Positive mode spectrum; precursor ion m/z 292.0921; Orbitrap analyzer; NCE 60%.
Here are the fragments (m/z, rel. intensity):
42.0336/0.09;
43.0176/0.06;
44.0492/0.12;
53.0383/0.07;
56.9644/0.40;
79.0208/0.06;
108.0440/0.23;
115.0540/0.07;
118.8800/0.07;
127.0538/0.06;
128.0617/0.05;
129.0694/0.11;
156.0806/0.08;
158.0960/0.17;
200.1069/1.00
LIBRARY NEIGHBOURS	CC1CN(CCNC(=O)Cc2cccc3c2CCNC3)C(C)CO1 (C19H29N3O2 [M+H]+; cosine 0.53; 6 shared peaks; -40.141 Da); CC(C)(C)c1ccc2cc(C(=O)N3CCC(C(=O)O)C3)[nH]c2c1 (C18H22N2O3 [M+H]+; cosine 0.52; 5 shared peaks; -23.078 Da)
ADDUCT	[M+H]+
FORMULA	C13H13N3O5
FRAGMENTS	200.1069 C13H14NO+, 108.0440 C6H6NO+, 53.0383 C4H5+, 44.0492 C2H6N+, 42.0336 C2H4N+
SMILES	c1c2c(cc([N+](=O)[O-])c1[N+](=O)[O-])C1CC2CN(C(C)=O)C1
